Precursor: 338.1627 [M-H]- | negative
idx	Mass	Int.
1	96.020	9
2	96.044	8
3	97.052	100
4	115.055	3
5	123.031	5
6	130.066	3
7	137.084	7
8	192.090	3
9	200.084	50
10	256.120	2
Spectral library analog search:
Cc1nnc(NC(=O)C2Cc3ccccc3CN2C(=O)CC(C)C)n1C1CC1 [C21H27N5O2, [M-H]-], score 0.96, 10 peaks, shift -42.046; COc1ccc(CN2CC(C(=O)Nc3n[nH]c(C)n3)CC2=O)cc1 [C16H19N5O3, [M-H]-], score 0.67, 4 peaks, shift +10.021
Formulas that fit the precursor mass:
C18H21N5O2 (+1.3 ppm), C12H23F2N5O4 (-5.4 ppm), C10H26ClN9S (-6.1 ppm), C13H27FN3O4P (-6.9 ppm), C10H22FN7O5 (+9.8 ppm); 33 CHNOPSFCl formulas within 10 ppm
So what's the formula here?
C18H21N5O2
Q: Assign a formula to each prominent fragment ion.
137.084 C6H9N4-, 97.052 C3H5N4-, 96.044 C5H6NO-
Resolved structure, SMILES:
CC(=O)N1Cc2ccccc2CC1C(=O)Nc1nnc(C)n1C1CC1
Instrument:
Bruker timsTOF Pro 2
CE:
60 eV
CCS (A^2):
182.8
